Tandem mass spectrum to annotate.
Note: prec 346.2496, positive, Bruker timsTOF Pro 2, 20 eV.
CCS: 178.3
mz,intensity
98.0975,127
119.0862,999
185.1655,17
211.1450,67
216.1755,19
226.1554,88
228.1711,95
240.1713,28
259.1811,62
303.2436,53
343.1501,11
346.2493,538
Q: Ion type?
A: [M+H]+
Q: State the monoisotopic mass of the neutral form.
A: 345.2416
Q: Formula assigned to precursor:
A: C20H32N3O2+
Q: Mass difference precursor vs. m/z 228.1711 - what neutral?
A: C9H10
Q: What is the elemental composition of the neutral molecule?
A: C20H31N3O2
Q: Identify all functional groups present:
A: tertiary amine, urea, benzene ring, piperidine, morpholine
Q: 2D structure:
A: Cc1ccc(CNC(=O)N2CCC(CN3CCOCC3)CC2)c(C)c1
